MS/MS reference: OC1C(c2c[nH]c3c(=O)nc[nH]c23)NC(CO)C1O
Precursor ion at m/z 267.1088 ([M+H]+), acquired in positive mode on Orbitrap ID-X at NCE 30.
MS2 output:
60.044 27 C2H6NO+
90.055 2 C3H8NO2+
148.050 100 C7H6N3O+
162.066 8 C8H8N3O+
176.045 3 C8H6N3O2+
178.061 59 C8H8N3O2+
186.066 3 C10H8N3O+
190.061 18 C9H8N3O2+
201.077 17 C10H9N4O+
203.093 3 C10H11N4O+
204.077 2 C10H10N3O2+
208.072 56 C9H10N3O3+
214.061 4 C11H8N3O2+
231.088 3 C11H11N4O2+
232.071 12 C11H10N3O3+
267.108 2 C11H15N4O4+
